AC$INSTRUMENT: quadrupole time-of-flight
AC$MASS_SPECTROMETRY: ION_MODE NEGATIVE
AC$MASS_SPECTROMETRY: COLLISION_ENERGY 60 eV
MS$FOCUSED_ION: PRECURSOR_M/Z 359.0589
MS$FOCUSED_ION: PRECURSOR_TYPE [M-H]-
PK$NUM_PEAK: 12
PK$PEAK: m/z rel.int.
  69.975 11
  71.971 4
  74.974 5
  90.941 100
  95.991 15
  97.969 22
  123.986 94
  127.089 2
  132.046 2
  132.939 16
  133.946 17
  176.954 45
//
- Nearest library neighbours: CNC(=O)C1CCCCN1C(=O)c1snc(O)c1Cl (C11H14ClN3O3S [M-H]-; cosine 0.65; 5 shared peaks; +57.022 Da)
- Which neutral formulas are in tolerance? C13H17ClN4O4S (+0.8 ppm), C9H15F2N4O7P (+4.3 ppm), C14H15F2N2O5P (-6.9 ppm), C15H15ClF2N2O4 (-7.4 ppm), C16H10F6N2O (-9.9 ppm); 143 CHNOPSFCl formulas within 10 ppm
- Determine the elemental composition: C13H17ClN4O4S
- Major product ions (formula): 176.954 C4H2ClN2O2S-, 133.946 C3HClNOS-, 97.969 C3NOS-
- Predicted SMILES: CC(=O)N1CCN(C(=O)CCNC(=O)c2snc(O)c2Cl)CC1
